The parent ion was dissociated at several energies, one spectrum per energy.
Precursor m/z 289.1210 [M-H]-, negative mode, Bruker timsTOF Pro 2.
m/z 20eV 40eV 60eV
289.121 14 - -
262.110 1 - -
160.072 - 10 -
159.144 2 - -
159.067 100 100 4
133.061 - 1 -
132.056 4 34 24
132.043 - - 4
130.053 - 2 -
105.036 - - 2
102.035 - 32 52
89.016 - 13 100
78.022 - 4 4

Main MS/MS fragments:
159.067 C8H7N4-, 102.035 C7H4N-
What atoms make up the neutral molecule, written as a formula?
C16H14N6
Tentative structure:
N#Cc1ccc(CNc2ccc3nnc(C4CC4)n3n2)cc1
